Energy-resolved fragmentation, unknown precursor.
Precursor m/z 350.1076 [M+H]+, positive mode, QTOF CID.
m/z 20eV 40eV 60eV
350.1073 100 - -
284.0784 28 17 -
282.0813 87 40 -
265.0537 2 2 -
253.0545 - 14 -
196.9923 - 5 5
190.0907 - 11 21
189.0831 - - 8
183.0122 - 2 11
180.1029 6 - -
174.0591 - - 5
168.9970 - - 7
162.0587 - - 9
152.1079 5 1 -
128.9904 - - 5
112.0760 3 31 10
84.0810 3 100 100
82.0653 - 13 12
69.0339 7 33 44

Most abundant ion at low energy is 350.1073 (C17H18ClFN3O2+); at high energy it is 84.0810 (C5H10N+).
Q: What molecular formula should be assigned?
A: C17H17ClFN3O2
Q: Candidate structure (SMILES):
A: O=C(C1CC1)N1CCCC(c2nc(-c3cccc(Cl)c3F)no2)C1
